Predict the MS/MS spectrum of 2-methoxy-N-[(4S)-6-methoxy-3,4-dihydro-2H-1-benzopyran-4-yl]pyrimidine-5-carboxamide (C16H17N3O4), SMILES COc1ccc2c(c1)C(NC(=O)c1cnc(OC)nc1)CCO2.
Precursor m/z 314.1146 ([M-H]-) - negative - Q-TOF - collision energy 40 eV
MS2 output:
271.061   100 <C13H9N3O4->
134.025   67
109.041   40 <C5H5N2O->
256.037   23
108.022   20 <C4H2N3O->
133.017   11
94.017   8 <C4H2N2O->
242.057   3 <C12H8N3O3->
123.045   3 <C7H7O2->
286.083   2 <C14H12N3O4->
CCS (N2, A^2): 176.5
